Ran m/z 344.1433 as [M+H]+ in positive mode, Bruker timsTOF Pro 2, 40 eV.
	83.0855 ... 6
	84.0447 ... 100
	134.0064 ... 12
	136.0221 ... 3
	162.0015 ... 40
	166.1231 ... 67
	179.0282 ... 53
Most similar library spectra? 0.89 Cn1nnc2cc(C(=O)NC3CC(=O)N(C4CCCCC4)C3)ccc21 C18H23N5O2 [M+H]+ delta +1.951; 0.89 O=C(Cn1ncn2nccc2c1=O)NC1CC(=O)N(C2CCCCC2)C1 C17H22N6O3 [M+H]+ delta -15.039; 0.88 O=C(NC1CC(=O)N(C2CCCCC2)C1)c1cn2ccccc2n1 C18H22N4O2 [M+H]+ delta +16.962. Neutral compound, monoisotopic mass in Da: 343.1354. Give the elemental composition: C18H21N3O2S. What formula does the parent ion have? C18H22N3O2S+. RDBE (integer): 10. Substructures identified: amide; lactam; pyridine; thiophene. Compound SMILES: O=C(NC1CC(=O)N(C2CCCCC2)C1)c1cnc2ccsc2c1. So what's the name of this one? N-(1-cyclohexyl-5-oxopyrrolidin-3-yl)thieno[3,2-b]pyridine-6-carboxamide.
